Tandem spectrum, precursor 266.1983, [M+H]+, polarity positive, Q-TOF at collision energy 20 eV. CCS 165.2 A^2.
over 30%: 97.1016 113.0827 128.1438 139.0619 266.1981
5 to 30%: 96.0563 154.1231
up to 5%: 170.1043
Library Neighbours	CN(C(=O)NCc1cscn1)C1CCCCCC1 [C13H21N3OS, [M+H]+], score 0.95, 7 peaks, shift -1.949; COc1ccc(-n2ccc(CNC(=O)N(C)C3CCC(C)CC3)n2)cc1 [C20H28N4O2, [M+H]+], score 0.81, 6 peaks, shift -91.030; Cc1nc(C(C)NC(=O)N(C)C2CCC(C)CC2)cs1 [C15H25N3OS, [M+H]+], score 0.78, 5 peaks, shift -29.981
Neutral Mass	265.1903
Formula	C13H23N5O
Fragments	170.1043 C6H12N5O+, 154.1231 C9H16NO+, 139.0619 C5H7N4O+, 128.1438 C8H18N+, 113.0827 C4H9N4+, 97.1016 C7H13+, 96.0563 C4H6N3+
Rdbe	5
Smiles	CN(C(=O)NCc1ncn(C)n1)C1CCCCCC1
